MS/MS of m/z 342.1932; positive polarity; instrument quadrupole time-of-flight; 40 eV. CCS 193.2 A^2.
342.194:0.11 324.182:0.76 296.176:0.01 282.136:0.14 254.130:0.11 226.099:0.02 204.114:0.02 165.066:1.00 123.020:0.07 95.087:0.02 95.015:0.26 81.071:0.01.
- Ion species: [M+H]+
- Neutral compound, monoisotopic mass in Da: 341.1852
- Possible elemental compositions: C15H24FN5O3 (-1.2 ppm), C18H23N5O2 (+2.2 ppm), C13H21F2N9 (-8.4 ppm); 32 CHNOPSFCl formulas within 10 ppm
- Best-fit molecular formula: C18H23N5O2
- Functional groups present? amide, pyrazole
- Structure, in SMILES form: c1cc(C(=O)Nc2cc(C3CC4CCC3C4)[nH]n2)nn(CCC)c1=O
